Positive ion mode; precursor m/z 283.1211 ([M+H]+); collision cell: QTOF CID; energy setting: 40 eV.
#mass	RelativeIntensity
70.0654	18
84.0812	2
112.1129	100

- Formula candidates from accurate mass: C9H16F2N4O4 (-0.5 ppm), C14H19ClN2O2 (+1.1 ppm), C10H20FN2O4P (-2.3 ppm), C11H20ClFN2O3 (-2.9 ppm), C7H15F5N4O2 (+8.2 ppm); 26 CHNOPSFCl formulas within 10 ppm
- MolecularFormula: C14H19ClN2O2
- Label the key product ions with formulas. 112.1129 C7H14N+, 70.0654 C4H8N+
- Identify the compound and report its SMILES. CCCN1CCCC1C(=O)Nc1ccc(O)c(Cl)c1
